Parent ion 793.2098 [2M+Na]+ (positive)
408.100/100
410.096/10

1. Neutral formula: C19H19N3O4S
2. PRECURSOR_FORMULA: C38H38N6NaO8S2+
3. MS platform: Bruker timsTOF Pro 2
4. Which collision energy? 20/40/60 eV combined
5. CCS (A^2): 268.0
